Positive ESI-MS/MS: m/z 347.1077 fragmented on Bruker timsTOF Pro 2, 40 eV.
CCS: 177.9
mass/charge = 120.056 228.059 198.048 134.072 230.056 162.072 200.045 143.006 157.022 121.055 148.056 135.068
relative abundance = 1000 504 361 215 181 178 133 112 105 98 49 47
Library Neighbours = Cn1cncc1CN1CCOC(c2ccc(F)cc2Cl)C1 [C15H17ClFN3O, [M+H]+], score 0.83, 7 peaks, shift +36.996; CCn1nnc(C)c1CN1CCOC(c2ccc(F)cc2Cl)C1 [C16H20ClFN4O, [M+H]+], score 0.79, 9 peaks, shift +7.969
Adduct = [M+H]+
Neutral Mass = 346.0997
Formula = C17H16ClFN4O
Groups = tertiary amine; benzene ring; morpholine; imidazole; pyrimidine; aryl fluoride; aryl chloride
Name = 2-(2-chloro-4-fluorophenyl)-4-({imidazo[1,2-a]pyrimidin-2-yl}methyl)morpholine
Smiles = C(c1cn2cccnc2n1)N1CCOC(c2ccc(F)cc2Cl)C1
